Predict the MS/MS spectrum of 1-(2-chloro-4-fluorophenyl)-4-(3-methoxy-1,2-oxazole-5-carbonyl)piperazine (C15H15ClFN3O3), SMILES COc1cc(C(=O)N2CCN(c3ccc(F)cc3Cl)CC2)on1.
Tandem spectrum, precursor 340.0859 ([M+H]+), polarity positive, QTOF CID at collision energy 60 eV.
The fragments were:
{(109.045, 34); (110.053, 13); (126.019, 38); (135.049, 14); (136.057, 100); (144.001, 11); (156.002, 18); (172.034, 27)}
Collision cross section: 177.7
